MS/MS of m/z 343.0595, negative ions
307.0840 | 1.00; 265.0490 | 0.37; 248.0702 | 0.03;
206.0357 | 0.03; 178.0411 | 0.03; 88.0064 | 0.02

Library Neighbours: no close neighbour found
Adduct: [M-H]-
Candidate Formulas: C16H13ClN4O3 (-2.4 ppm), C9H12F4N6O2S (-3.1 ppm), C12H21ClO7S (-8.4 ppm); 119 CHNOPSFCl formulas within 10 ppm
Formula: C16H13ClN4O3
Fragments: 307.0840 C16H11N4O3-
Neutral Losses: ClH (hydrogen chloride) to 307.0840
Smiles: COC(=O)c1ccc2c(=O)[nH]c(C(Cl)=Cc3cnn(C)c3)nc2c1
Instrument: Bruker timsTOF Pro 2
Collision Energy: stepped 20/40/60 eV
Ccs: 187.0
